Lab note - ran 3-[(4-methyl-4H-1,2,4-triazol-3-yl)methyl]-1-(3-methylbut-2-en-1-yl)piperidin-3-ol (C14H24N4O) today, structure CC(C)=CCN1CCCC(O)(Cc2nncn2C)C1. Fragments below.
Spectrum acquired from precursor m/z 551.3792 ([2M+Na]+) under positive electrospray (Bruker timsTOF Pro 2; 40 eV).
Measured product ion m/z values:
190.121 0.13 C10H17NNaO+ | 287.184 1.00 C14H24N4NaO+
CCS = 237.9
